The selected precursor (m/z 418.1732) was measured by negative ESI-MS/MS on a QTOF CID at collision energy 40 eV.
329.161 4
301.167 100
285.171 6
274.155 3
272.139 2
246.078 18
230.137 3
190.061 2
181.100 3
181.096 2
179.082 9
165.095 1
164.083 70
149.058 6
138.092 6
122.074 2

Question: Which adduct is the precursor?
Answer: [M+HCOO]-
Question: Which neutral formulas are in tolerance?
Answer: C18H23N5O4 (0.0 ppm), C12H24N9O3P (+2.7 ppm), C13H32ClN5OS2 (+3.5 ppm), C18H28FNO4S (+7.2 ppm), C20H27ClF3N (-9.2 ppm); 65 CHNOPSFCl formulas within 10 ppm
Question: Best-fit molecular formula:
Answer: C18H23N5O4
Question: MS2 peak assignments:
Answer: 301.167 C16H21N4O2-; 285.171 C16H21N4O-; 179.082 C9H11N2O2-; 164.083 C8H10N3O-; 138.092 C8H12NO-
Question: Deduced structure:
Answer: CC(=O)N(C)c1ccc(NC(=O)N2CC(=O)NC(=O)C23CCCCC3)cn1
